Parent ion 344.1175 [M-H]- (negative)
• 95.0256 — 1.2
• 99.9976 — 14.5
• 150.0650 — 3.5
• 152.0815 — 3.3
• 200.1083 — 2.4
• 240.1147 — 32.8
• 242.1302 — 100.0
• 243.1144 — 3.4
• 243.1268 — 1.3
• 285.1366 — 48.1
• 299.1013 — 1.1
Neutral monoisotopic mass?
345.1259
Which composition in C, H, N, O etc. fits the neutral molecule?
C16H19N5O2S
Peak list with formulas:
243.1144 C14H15N2O2-, 242.1302 C14H16N3O-, 240.1147 C14H14N3O-, 152.0815 C7H10N3O-, 99.9976 C2H2N3S-
Output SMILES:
C1(C(=O)Nc2nncs2)CCCN(C(C(N)=O)c2ccccc2)C1
Instrument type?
Bruker timsTOF Pro 2
Which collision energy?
40 eV
CCS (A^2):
179.7
